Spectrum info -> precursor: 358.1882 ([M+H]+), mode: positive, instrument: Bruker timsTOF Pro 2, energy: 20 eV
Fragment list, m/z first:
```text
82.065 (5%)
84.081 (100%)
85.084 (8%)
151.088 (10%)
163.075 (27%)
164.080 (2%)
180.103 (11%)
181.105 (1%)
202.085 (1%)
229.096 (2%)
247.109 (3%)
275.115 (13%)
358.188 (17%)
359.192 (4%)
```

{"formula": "C18H23N5O3", "smiles": "O=C(NCCc1ccc2c(c1)OCCO2)c1cn(C2CCNCC2)nn1", "name": "N-[2-(2,3-dihydro-1,4-benzodioxin-6-yl)ethyl]-1-(piperidin-4-yl)-1H-1,2,3-triazole-4-carboxamide"}
